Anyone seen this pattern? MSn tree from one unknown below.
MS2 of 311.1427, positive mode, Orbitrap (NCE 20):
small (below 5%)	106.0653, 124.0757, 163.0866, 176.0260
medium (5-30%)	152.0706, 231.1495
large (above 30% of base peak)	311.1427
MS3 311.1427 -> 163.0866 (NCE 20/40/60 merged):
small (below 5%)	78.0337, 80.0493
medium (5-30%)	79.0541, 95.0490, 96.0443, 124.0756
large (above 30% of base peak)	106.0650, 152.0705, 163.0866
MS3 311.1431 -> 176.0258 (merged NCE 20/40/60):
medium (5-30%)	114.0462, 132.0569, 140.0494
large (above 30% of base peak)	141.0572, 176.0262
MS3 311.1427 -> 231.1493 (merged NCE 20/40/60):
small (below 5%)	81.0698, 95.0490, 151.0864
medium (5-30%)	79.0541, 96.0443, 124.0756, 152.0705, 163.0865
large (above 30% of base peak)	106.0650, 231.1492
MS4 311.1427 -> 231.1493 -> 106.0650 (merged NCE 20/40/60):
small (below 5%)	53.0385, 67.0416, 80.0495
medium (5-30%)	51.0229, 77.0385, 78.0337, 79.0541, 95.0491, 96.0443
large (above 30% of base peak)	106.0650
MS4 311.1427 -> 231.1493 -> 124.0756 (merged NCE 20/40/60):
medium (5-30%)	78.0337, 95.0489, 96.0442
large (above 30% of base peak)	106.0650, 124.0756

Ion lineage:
C15H23N2O3S+ -(C6H12O2S)-> C9H11N2O+
C15H23N2O3S+ -(CH4O2S)-> C14H19N2O+ -(C7H11NO)-> C7H8N+
C15H23N2O3S+ -(CH4O2S)-> C14H19N2O+ -(C7H9N)-> C7H10NO+
ADDUCT	[M+H]+
FORMULA	C15H22N2O3S
SMILES	CCc1cccnc1C(=O)N1CCCC(S(C)(=O)=O)CC1
